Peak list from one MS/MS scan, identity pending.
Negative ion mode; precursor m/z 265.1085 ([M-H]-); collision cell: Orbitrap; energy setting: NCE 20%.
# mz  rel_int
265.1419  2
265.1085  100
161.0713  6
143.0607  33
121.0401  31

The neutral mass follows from [M-H]- as 265.1085 + 1.0073 = 266.1158 Da.
Candidate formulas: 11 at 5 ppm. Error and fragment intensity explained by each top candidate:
C8H11FN10 +2.1 ppm, 47%
C15H14N4O -3.7 ppm, 100%
C7H16ClFN8 -4.8 ppm, 47%
In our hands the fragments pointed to C15H14N4O: -3.7 ppm, RDBE 11.
Assigned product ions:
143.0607 C9H7N2-, loss of C6H6N2O
121.0401 C6H5N2O-, loss of C9H8N2
The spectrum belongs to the C15H14N4O compound CC(NC(=O)c1cccnc1)c1nc2ccccc2[nH]1.
